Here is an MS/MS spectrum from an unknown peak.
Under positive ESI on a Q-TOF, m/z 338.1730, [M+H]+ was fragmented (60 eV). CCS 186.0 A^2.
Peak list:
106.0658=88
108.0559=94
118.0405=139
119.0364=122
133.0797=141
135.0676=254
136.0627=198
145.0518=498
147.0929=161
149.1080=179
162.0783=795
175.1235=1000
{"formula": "C17H19N7O", "smiles": "CC(C(=O)Nc1cnc2c(c1)CCCC2)n1cnc2c(N)ncnc21"}
